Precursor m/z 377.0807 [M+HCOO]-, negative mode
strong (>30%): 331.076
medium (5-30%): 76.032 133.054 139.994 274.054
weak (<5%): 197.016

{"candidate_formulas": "C16H16N2O4S (-1.7 ppm), C12H9F5N6 (+4.9 ppm), C13H17FN2O5S (-5.2 ppm); 88 CHNOPSFCl formulas within 10 ppm", "formula": "C16H16N2O4S", "name": "4-(3,4-dihydro-2H-1,4-benzoxazine-4-sulfonyl)-N-methylbenzamide", "smiles": "O=S(=O)(c1ccc(C(=O)NC)cc1)N1CCOc2ccccc21", "instrument": "Bruker timsTOF Pro 2", "collision_energy": "stepped 20/40/60 eV", "ccs": "181.4"}
